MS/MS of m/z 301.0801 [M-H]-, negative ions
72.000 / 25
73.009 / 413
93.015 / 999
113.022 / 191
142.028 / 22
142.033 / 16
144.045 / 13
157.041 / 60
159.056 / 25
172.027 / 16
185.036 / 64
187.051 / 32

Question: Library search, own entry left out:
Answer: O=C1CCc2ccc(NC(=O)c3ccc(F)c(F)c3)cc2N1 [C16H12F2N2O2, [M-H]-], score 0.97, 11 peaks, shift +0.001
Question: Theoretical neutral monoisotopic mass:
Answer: 302.0867
Question: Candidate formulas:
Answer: C10H20ClFN2O3S (+2.2 ppm), C16H12F2N2O2 (+2.3 ppm), C8H19FN4O3S2 (-2.9 ppm), C9H9F3N8O (+7.4 ppm); 53 CHNOPSFCl formulas within 10 ppm
Question: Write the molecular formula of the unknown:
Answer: C16H12F2N2O2
Question: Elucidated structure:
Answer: O=C1CCc2cc(NC(=O)c3cc(F)cc(F)c3)ccc2N1
Question: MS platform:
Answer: Bruker timsTOF Pro 2
Question: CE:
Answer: 60 eV
Question: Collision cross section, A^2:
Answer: 169.9
